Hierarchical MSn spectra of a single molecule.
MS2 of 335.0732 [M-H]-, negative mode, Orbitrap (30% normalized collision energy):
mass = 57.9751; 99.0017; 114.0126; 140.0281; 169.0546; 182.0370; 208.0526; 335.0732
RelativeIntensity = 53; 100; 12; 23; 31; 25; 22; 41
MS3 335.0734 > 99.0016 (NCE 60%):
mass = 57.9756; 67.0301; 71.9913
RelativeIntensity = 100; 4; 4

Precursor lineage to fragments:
C15H16ClN4OS- -(C12H13ClN2O)-> C3H3N2S-
Which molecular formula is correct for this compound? C15H17ClN4OS. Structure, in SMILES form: Cc1nnc(N2CC(NC(=O)CCc3cccc(Cl)c3)C2)s1.
